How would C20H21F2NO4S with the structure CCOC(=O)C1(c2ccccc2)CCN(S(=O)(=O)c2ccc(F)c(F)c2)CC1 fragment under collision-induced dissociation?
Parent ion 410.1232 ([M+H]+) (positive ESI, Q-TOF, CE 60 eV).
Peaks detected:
         M/Z     Int. [%]   Annotation
      91.055           27
     103.055            5        C8H7+
     113.020          100      C6H3F2+
     115.055            5
     116.062            6        C9H8+
     117.070            7        C9H9+
     126.055            2
     128.063            5
     129.070            4       C10H9+
     131.086           24
     141.026           23
     144.057            2      C10H8O+
     158.096            9     C11H12N+
     176.982           33   C6H3F2O2S+
     178.978            3
Collision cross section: 189.5
